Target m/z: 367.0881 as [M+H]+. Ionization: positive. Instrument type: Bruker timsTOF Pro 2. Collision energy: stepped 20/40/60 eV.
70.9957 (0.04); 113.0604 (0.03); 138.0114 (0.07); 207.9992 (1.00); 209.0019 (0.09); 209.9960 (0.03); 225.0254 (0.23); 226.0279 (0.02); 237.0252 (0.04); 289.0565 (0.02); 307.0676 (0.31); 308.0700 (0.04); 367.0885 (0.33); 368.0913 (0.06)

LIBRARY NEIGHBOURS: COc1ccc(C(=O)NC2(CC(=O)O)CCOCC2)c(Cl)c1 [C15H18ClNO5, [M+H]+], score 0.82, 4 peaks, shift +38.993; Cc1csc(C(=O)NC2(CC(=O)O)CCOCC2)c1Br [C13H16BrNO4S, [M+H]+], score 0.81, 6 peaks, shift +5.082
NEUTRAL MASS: 366.0805
CANDIDATE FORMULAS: C10H19FO13 (-0.4 ppm), C17H19ClN2O3S (+0.9 ppm), C9H17F3N4O6S (-3.5 ppm), C13H15ClN8OS (+8.2 ppm), C19H7FN8 (+8.3 ppm); 153 CHNOPSFCl formulas within 10 ppm
FORMULA: C17H19ClN2O3S
SMILES: O=C(O)CC1(NCc2csc(-c3ccc(Cl)cc3)n2)CCOCC1
